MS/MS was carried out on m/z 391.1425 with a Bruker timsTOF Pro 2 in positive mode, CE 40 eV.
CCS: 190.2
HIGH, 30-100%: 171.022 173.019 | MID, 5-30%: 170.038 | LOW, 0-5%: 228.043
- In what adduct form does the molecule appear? [M+H]+
- Main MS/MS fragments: 171.022 C8H8ClO2+; 170.038 C8H9ClNO+
- What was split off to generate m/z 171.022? C12H16N2O2
- Which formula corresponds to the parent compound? C20H23ClN2O4
- What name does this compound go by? 2-[2-chloro-4-({[(3,4-dihydro-2H-1-benzopyran-4-yl)methyl]amino}methyl)-6-methoxyphenoxy]acetamide
- Can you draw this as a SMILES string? COc1cc(CNCC2CCOc3ccccc32)cc(Cl)c1OCC(N)=O
